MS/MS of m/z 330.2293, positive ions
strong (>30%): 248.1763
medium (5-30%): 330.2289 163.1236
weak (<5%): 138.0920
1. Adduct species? [M+H]+
2. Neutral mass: 329.2216
3. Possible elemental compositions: C18H27N5O (+1.4 ppm), C16H32N3O2P (-3.6 ppm), C17H31NO5 (+5.5 ppm), C12H29F2N5O3 (-5.5 ppm), C18H32FNOS (+9.6 ppm); 11 CHNOPSFCl formulas within 10 ppm
4. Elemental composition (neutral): C18H27N5O
5. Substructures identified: amide, pyrrolidine, imidazole, pyrazole
6. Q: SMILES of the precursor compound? C(CCn1ccnc1C)C(=O)N1CCCC1c1c(C)nn(C)c1C
7. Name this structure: 4-(2-methyl-1H-imidazol-1-yl)-1-[2-(1,3,5-trimethyl-1H-pyrazol-4-yl)pyrrolidin-1-yl]butan-1-one
8. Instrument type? Bruker timsTOF Pro 2
9. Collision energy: 20 eV
10. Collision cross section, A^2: 169.1
